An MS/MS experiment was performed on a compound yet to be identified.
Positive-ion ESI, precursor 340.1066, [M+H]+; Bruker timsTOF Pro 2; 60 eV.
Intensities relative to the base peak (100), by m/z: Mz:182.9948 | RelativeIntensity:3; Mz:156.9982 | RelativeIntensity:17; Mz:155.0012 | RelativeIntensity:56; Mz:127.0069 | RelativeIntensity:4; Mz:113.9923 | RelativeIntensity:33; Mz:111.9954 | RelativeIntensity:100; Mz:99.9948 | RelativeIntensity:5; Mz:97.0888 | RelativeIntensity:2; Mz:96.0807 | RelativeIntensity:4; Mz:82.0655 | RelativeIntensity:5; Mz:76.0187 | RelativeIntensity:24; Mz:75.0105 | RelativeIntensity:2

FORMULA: C15H18ClN3O4
SMILES: COC(=O)C1CCN(C(=O)c2ncc(C(N)=O)cc2Cl)CC1C
